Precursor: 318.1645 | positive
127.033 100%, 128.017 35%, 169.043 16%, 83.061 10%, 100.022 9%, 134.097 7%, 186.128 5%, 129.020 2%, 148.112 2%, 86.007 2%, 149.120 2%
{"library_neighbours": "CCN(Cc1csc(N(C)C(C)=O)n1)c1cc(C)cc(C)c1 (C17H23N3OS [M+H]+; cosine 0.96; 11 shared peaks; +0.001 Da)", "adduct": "[M+H]+", "candidate_formulas": "C13H26ClF2NO3 (+0.9 ppm), C17H23N3OS (+3.3 ppm), C14H27N3OS2 (-7.3 ppm), C14H19N7O2 (-8.8 ppm), C8H22F2N7O2P (+10.0 ppm); 31 CHNOPSFCl formulas within 10 ppm", "formula": "C17H23N3OS", "fragments": "169.043 C7H9N2OS+, 134.097 C9H12N+, 127.033 C5H7N2S+, 100.022 C4H6NS+", "rdbe": "8", "groups": "amide, aniline nitrogen, benzene ring, thiazole", "smiles": "CCN(Cc1csc(N(C)C(C)=O)n1)c1cc(C)ccc1C", "name": "N-(4-{[(2,5-dimethylphenyl)(ethyl)amino]methyl}-1,3-thiazol-2-yl)-N-methylacetamide", "instrument": "Bruker timsTOF Pro 2", "collision_energy": "40 eV", "ccs": "176.1"}
